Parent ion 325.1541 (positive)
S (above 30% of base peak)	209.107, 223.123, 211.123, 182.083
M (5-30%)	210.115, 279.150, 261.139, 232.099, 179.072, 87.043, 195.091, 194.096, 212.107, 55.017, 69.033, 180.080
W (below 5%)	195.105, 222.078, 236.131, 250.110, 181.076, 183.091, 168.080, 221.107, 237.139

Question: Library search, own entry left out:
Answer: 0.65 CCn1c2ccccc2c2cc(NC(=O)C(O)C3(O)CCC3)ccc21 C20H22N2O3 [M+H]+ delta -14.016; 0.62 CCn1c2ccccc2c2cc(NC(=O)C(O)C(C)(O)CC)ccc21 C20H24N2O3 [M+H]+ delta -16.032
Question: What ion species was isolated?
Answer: [M+H]+
Question: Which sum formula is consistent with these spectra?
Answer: C19H20N2O3
Question: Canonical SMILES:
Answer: CCn1c2ccccc2c2cc(NC(=O)CCCC(=O)O)ccc21
Question: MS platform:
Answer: Orbitrap ID-X
Question: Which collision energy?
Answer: NCE 60%
